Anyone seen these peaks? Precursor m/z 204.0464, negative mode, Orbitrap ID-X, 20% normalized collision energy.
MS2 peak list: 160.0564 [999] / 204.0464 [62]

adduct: [M-H]-
candidate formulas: C11H8FNO2 (-1.1 ppm), C6H9ClFN5 (+3.0 ppm), C14H7NO (+4.5 ppm)
formula: C11H8FNO2
precursor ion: C11H7FNO2-
fragments: 160.0564 C10H7FN-
smiles: Cc1cc(F)c2ncc(C(=O)O)cc2c1
